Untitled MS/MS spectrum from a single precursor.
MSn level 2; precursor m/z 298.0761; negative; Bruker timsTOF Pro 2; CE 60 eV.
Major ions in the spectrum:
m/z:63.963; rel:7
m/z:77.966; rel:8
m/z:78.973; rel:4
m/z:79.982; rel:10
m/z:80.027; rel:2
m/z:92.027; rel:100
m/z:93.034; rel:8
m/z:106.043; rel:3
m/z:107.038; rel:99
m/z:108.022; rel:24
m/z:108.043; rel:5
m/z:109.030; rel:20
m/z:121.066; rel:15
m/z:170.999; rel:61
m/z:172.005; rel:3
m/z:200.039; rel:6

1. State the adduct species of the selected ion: [M-H]-
2. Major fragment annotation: 200.039 C8H10NO3S-, 170.999 C6H5NO3S-, 121.066 C8H9O-, 92.027 C6H4O-, 79.982 H2NO2S-, 78.973 HNO2S-, 77.966 NO2S-, 63.963 O2S-
3. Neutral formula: C13H17NO5S
4. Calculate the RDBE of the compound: 6
5. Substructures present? carboxylic acid; sulfonamide; benzene ring
6. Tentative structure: CCOc1cccc(S(=O)(=O)NC2CC(C(=O)O)C2)c1
7. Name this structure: 3-(3-ethoxybenzenesulfonamido)cyclobutane-1-carboxylic acid
